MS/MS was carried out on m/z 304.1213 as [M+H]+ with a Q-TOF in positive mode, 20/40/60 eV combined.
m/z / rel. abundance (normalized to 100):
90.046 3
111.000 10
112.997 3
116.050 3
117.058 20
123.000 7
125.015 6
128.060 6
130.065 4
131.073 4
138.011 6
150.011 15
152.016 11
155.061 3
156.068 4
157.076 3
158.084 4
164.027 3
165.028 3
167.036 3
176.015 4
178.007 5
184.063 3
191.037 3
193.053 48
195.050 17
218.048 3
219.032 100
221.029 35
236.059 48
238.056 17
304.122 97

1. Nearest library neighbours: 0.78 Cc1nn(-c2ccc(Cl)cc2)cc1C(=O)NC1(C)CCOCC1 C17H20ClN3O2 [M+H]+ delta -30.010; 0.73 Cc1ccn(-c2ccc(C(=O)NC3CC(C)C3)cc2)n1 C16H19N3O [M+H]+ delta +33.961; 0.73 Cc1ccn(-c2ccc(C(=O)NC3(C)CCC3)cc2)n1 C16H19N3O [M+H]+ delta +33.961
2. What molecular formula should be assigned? C16H18ClN3O
3. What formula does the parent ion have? C16H19ClN3O+
4. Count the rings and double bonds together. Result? 9
5. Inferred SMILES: Clc1ccc(-n2cc(C(=O)NC3CCCC3)c(C)n2)cc1
